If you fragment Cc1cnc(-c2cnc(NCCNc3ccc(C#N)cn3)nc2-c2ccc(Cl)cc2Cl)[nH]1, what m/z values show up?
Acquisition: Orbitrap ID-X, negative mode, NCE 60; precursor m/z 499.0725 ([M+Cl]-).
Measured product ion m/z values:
282.0540	100
118.0405	40	C6H4N3-
255.0434	20
